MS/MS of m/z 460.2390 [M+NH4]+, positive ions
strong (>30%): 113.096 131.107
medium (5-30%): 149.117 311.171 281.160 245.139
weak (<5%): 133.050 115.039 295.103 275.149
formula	C18H34O12
class	Fatty acyl glycosides
smiles	CC(C)C(O)(CO)CCOC1OC(COC2OCC(O)(CO)C2O)C(O)C(O)C1O
instrument	Orbitrap ID-X
collision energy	NCE 15%
